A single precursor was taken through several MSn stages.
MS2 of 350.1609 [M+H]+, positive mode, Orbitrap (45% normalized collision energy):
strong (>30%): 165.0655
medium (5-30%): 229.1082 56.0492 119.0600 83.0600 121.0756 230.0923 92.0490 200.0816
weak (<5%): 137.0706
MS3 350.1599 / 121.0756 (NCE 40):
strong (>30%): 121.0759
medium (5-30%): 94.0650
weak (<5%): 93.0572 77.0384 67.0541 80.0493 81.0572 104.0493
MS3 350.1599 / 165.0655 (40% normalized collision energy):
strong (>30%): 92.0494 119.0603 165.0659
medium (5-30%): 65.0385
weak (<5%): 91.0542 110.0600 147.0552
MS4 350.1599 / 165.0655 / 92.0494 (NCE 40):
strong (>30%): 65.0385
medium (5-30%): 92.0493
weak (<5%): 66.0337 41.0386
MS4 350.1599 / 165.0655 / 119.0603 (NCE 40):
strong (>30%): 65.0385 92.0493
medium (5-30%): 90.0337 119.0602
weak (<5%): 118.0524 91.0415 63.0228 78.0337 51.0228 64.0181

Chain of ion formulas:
C19H20N5O2+, minus C12H11N3O2 gives C7H9N2+
Molecular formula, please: C19H19N5O2
Give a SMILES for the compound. Cc1c(NC(=O)c2cc3c(nn2)CCC3)c(=O)n(-c2ccccc2)n1C
